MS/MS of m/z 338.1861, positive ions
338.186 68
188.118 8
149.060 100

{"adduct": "[M+H]+", "neutral_mass": "337.1790", "candidate_formulas": "C20H23N3O2 (-0.6 ppm), C12H27N5O4S (+1.3 ppm), C15H23F4N3O (+3.3 ppm), C15H26F3N3S (-3.4 ppm), C17H24FN3O3 (-4.0 ppm); 14 CHNOPSFCl formulas within 5 ppm", "formula": "C20H23N3O2", "fragments": "188.118 C11H14N3+; 149.060 C9H9O2+", "smiles": "C12CN(c3ccccn3)CC1CCN2Cc1ccc2c(c1)OCCO2", "instrument": "Orbitrap ID-X", "collision_energy": "NCE 20%"}
